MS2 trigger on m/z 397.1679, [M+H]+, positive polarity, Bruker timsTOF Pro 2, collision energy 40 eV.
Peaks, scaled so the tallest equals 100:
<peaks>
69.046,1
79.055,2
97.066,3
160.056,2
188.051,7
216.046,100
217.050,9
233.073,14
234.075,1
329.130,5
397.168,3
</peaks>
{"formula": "C21H21FN4O3", "rdbe": "13", "groups": "amide; alcohol; benzene ring; pyridine; imidazole; aryl fluoride", "smiles": "O=C(NC1CC(Cn2ccnc2)CC1O)c1ccc(Oc2ccc(F)cc2)nc1"}
